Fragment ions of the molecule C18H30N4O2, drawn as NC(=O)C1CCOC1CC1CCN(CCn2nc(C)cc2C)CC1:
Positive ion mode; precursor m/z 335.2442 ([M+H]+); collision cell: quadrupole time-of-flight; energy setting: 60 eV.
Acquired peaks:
# peak_mz	abundance
239.1761	528
110.0971	1000
108.0817	445
105.0707	416
93.0707	584
91.0551	961
79.0549	475
77.0393	618
